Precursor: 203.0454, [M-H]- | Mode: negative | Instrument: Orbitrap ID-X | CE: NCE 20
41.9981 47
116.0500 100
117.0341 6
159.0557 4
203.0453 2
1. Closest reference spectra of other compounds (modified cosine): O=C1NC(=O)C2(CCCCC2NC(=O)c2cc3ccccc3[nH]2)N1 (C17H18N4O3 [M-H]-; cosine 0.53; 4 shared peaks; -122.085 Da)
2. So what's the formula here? C10H8N2O3
3. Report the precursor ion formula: C10H7N2O3-
4. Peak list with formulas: 159.0557 C9H7N2O-; 117.0341 C8H5O-; 116.0500 C8H6N-; 41.9981 CNO-
5. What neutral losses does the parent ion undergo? CO2 (carbon dioxide) to 159.0557
6. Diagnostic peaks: 41.9981 = cyanate
7. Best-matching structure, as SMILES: O=C(O)C1=NNC(=O)C1c1ccccc1
8. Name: 5-oxo-4-phenyl-4,5-dihydro-1H-pyrazole-3-carboxylic acid
